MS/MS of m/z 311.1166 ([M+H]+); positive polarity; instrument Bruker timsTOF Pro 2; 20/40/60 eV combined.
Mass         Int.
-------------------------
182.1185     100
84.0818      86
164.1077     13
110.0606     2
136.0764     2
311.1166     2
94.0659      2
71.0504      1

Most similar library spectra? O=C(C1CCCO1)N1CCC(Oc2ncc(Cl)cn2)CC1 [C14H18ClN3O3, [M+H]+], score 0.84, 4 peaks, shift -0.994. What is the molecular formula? C15H19ClN2O3. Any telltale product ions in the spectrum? 84.0818 = tetrahydropyridinium (piperidine type). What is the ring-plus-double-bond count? 7. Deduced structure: O=C(N1CCCC(Oc2ccc(Cl)cn2)C1)C1(O)CCC1.
